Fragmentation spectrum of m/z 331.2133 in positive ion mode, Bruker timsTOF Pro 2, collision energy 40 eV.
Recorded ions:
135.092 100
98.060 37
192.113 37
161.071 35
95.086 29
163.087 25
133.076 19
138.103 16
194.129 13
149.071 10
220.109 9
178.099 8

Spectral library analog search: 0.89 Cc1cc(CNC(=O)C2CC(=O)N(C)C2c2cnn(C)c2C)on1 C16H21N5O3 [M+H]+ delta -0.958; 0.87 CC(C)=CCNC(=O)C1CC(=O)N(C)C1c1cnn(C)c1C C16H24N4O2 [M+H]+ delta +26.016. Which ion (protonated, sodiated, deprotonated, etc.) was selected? [M+H]+. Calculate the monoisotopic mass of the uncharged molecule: 330.2056. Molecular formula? C18H26N4O2. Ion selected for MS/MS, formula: C18H27N4O2+. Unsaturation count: 8. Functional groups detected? amide, lactam, pyrazole. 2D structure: Cc1c(C2C(C(=O)NCC3=CCCCC3)CC(=O)N2C)cnn1C.
